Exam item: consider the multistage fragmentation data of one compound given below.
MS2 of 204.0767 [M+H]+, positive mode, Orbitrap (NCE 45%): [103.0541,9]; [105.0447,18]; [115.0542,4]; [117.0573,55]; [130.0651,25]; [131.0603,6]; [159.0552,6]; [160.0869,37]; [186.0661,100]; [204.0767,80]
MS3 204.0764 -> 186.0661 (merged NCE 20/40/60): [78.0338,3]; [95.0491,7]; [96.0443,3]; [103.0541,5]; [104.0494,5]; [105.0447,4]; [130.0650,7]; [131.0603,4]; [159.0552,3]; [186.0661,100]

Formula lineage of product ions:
C10H10N3O2+ -(H2O)-> C10H8N3O+
- Which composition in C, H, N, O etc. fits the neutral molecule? C10H9N3O2
- Connectivity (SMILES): Cn1cc(C(=O)O)c(-c2cccnc2)n1
